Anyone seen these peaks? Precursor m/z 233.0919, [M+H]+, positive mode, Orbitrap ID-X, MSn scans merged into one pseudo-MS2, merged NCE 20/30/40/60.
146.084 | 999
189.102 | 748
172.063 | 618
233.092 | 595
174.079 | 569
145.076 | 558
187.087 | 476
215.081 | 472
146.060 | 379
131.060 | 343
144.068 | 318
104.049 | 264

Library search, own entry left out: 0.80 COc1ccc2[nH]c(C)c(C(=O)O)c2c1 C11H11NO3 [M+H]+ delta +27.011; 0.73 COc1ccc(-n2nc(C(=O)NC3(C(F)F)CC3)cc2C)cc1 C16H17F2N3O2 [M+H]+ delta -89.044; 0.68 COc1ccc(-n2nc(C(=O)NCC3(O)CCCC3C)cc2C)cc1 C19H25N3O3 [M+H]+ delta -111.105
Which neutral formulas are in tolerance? C10H14F2N2S (+0.2 ppm), C12H12N2O3 (-0.7 ppm), C9H16ClF3O (+1.9 ppm), C7H15F3N2OS (-4.7 ppm), C7H12F4N2O2 (+4.9 ppm); 8 CHNOPSFCl formulas within 5 ppm
Provide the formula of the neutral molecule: C12H12N2O3
Fragmentation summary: 189.102 C11H13N2O+, 174.079 C10H10N2O+, 172.063 C10H8N2O+, 146.084 C9H10N2+, 145.076 C9H9N2+
Neutral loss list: CO2 (carbon dioxide) to 189.102
Propose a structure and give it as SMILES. COc1ccc(-n2nc(C(=O)O)cc2C)cc1
